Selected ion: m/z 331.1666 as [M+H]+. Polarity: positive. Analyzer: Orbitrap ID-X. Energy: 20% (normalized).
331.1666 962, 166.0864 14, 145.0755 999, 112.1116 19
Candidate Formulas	C19H18N6 (+0.1 ppm), C21H21F3 (-0.6 ppm), C18H28ClFS (+2.7 ppm), C12H24F2N2O6 (-2.8 ppm); 26 CHNOPSFCl formulas within 5 ppm
Formula	C19H18N6
Fragments	145.0755 C9H9N2+
Groups	pyridine, imidazole, pyrimidine
Smiles	Cc1ccc2nc(CNc3cc(-c4ccccn4)nc(C)n3)cn2c1
